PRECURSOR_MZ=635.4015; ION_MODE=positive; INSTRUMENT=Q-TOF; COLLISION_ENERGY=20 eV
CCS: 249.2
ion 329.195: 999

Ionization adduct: [2M+Na]+. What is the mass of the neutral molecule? 306.2056. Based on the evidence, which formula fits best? C16H26N4O2. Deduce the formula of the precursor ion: C32H52N8NaO4+.
